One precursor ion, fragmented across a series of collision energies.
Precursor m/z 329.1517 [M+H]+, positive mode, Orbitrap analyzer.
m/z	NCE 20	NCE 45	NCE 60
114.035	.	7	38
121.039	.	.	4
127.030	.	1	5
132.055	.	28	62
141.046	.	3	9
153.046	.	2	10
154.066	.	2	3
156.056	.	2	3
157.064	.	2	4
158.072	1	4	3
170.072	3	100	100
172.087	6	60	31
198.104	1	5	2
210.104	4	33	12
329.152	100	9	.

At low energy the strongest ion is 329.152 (C16H18FN6O+), but at high energy 170.072 (C7H9FN3O+) outgrows it.
Question: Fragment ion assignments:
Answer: 210.104 C10H13FN3O+, 172.087 C10H10N3+, 170.072 C7H9FN3O+, 132.055 C7H6N3+
Question: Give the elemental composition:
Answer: C16H17FN6O
Question: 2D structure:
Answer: Cc1nc(N(C)CC2CN(c3ccc(C#N)cn3)C2)[nH]c(=O)c1F
